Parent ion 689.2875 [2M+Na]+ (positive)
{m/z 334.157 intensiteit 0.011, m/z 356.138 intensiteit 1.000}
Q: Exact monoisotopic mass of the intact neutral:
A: 333.1489
Q: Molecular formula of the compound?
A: C17H20FN3O3
Q: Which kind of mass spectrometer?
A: Bruker timsTOF Pro 2
Q: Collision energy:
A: 20 eV
Q: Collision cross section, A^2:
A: 250.4
